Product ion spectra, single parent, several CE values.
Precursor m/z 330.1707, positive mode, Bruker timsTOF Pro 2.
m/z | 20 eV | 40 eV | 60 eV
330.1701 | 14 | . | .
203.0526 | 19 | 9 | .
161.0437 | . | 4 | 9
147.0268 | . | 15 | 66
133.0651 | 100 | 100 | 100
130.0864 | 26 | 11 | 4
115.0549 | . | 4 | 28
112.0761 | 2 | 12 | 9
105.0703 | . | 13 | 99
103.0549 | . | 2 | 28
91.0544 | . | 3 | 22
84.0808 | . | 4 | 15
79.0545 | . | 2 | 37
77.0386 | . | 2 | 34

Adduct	[M+H]+
Fragments	133.0651 C9H9O+, 130.0864 C6H12NO2+, 115.0549 C9H7+, 112.0761 C6H10NO+, 105.0703 C8H9+, 103.0549 C8H7+, 91.0544 C7H7+, 84.0808 C5H10N+
Formula	C19H23NO4
Smiles	O=C(O)C1CC2CCCCC2N1C(=O)C1OCCc2ccccc21
